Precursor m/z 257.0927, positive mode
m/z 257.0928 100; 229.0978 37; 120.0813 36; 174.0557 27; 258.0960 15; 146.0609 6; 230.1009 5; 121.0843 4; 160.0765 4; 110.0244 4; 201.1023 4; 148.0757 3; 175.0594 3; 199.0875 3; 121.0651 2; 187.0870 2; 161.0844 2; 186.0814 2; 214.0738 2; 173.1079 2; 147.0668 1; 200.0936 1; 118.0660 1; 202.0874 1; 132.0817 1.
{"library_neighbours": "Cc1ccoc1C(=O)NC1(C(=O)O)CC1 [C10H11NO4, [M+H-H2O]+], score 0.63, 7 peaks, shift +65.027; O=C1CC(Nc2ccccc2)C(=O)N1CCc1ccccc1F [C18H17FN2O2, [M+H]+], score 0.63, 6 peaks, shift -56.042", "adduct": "[M+H-CH3OH]+", "candidate_formulas": "C8H22ClN4O3P (-0.6 ppm), C7H18ClFN6O3 (+1.2 ppm), C15H16N2O4 (+2.2 ppm), C13H18F2N2OS (+2.9 ppm), C9H17N6O3P (+5.8 ppm); 38 CHNOPSFCl formulas within 10 ppm", "formula": "C15H16N2O4", "fragments": "229.0978 C13H13N2O2+, 174.0557 C10H8NO2+, 160.0765 C10H10NO+, 146.0609 C9H8NO+, 120.0813 C8H10N+", "rdbe": "9", "smiles": "COC(=O)c1cc(NC(=O)Cc2ccon2)cc(C)c1C", "instrument": "Bruker timsTOF Pro 2", "collision_energy": "20 eV", "ccs": "157.8"}
